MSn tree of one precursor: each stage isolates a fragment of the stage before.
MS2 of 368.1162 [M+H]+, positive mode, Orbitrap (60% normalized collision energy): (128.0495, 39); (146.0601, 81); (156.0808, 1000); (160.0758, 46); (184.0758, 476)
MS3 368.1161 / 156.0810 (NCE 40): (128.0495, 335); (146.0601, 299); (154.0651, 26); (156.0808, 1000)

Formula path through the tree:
C20H19ClN3O2+, minus C9H9ClN2O2 gives C11H10N+
Question: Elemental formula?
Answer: C20H18ClN3O2
Question: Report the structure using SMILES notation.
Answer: O=C(CCc1ccc2ccccc2n1)NCC(=O)Nc1ccc(Cl)cc1
